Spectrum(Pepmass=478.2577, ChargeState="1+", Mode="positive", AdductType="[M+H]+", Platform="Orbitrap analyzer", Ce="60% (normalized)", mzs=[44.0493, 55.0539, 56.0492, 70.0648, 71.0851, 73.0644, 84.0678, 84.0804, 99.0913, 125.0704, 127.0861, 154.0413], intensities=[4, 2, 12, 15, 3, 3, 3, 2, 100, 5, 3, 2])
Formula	C24H36ClN5O3
Smiles	CCC(CC)C(=O)N1CCC(NC(=O)N2CCN(CC(=O)Nc3ccccc3Cl)CC2)CC1
